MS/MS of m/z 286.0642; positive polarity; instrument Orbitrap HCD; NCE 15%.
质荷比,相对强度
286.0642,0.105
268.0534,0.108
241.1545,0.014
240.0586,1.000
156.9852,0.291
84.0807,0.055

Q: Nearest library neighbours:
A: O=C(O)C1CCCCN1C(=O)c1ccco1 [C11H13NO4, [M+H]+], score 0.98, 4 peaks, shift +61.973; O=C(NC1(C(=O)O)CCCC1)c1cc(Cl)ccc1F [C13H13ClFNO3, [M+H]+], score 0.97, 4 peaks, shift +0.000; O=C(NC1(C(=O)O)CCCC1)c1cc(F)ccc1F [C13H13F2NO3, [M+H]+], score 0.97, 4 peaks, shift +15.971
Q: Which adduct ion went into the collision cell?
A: [M+H]+
Q: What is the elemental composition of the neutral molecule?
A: C13H13ClFNO3
Q: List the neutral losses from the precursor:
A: H2O (water) to 268.0534; CH2O2 (formic acid (or H2O + CO)) to 240.0586
Q: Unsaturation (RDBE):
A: 7
Q: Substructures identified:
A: carboxylic acid, amide, benzene ring, aryl fluoride, aryl chloride
Q: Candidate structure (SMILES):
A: O=C(NC1(C(=O)O)CCCC1)c1cccc(F)c1Cl
